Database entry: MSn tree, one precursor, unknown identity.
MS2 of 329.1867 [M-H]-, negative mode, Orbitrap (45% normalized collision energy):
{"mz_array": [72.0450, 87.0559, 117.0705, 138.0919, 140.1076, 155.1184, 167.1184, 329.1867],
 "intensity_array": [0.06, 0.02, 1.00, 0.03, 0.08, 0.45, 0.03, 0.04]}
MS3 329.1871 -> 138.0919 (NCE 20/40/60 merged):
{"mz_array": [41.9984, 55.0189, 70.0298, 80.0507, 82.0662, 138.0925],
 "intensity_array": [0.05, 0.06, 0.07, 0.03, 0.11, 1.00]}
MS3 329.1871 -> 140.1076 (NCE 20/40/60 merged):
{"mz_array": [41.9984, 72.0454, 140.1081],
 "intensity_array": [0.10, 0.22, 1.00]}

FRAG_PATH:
C19H25N2O3- -(C11H13NO2)-> C8H12NO-
C19H25N2O3- -(C11H11NO2)-> C8H14NO-
Formula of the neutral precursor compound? C19H26N2O3. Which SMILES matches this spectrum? CC(C(=O)NC1CCCC1)N1CC(C(=O)O)C(c2ccccc2)C1.
